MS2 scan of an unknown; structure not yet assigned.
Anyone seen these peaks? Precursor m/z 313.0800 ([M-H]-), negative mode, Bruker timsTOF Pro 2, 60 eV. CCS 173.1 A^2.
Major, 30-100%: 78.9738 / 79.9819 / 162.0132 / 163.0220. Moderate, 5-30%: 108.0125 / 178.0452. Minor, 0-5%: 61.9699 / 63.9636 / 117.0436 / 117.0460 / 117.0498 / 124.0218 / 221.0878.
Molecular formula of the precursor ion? C12H17N4O2S2-. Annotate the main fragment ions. 178.0452 C8H8N3S-; 162.0132 C7H4N3S-; 108.0125 C2H6NO2S-; 79.9819 H2NO2S-; 78.9738 HNO2S-; 63.9636 O2S-; 61.9699 NOS-. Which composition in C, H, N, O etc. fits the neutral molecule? C12H18N4O2S2. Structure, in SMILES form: CCc1cc2c(NCCNS(=O)(=O)CC)ncnc2s1.
